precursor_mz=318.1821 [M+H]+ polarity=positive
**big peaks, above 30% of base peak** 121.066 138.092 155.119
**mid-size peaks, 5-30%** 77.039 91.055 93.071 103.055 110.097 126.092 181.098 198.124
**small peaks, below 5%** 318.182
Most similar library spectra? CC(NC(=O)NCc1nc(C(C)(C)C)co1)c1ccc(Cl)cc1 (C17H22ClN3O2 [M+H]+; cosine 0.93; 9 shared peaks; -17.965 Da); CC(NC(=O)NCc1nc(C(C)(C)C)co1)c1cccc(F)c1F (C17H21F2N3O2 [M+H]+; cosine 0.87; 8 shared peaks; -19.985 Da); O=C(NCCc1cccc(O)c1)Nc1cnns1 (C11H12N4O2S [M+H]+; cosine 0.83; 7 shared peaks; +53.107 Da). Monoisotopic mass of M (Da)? 317.1739. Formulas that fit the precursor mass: C14H24FN3O4 (-0.8 ppm), C9H25ClFN7O2 (+1.9 ppm), C8H25FN7O3P (+2.4 ppm), C17H23N3O3 (+2.8 ppm), C15H20FN7 (-5.0 ppm); 23 CHNOPSFCl formulas within 10 ppm. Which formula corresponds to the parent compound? C17H23N3O3. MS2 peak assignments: 198.124 C9H16N3O2+, 155.119 C8H15N2O+, 138.092 C8H12NO+, 121.066 C8H9O+, 110.097 C7H12N+, 103.055 C8H7+, 91.055 C7H7+, 77.039 C6H5+. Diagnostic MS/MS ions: 91.055 = benzyl/tropylium, 77.039 = phenyl. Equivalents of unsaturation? 8. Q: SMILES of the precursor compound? CC(NC(=O)NCc1nc(C(C)(C)C)co1)c1cccc(O)c1. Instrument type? Bruker timsTOF Pro 2. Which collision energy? 20/40/60 eV combined. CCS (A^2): 179.4.
